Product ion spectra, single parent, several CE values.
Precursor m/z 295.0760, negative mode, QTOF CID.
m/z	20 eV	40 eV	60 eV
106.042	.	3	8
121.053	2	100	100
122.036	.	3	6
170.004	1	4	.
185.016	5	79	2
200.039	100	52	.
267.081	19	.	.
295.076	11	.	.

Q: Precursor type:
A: [M-H]-
Q: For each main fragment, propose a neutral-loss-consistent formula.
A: 267.081 C12H15N2O3S-, 200.039 C8H10NO3S-
Q: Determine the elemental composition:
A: C13H16N2O4S
Q: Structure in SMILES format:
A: c1cc(S(=O)(=O)NCCc2cnoc2)cc(C)c1OC
Q: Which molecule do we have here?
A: 4-methoxy-3-methyl-N-[2-(1,2-oxazol-4-yl)ethyl]benzene-1-sulfonamide
